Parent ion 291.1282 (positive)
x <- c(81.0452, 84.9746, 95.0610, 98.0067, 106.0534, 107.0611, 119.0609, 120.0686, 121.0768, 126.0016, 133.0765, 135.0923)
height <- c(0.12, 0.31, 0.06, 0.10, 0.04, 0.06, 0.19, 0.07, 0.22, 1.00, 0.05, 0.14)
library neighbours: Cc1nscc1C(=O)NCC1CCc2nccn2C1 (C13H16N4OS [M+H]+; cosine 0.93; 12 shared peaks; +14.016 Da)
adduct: [M+H]+
formula: C14H18N4OS
fragments: 135.0923 C8H11N2+; 126.0016 C5H4NOS+; 121.0768 C7H9N2+; 119.0609 C7H7N2+; 81.0452 C4H5N2+
smiles: Cc1nscc1C(=O)N(C)CC1CCc2nccn2C1
instrument: Bruker timsTOF Pro 2
collision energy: 60 eV
ccs: 168.4
